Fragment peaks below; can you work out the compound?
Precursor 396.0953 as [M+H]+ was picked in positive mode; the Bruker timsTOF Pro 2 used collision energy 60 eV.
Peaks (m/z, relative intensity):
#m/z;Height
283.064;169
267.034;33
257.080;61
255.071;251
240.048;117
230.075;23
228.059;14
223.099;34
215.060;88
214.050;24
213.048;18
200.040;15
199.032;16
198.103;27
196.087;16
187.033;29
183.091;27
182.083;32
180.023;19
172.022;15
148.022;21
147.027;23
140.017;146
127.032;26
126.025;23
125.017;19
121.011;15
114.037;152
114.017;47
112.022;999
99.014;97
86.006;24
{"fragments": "283.064 C14H11N4OS+; 255.071 C13H11N4S+; 140.017 C6H6NOS+; 114.037 C5H8NS+; 112.022 C5H6NS+", "formula": "C19H17N5OS2", "groups": "amide; benzene ring; imidazole; thiazole", "smiles": "CCc1ncc(C(=O)Nc2nc(-c3ccccc3)c(-c3nccn3C)s2)s1"}
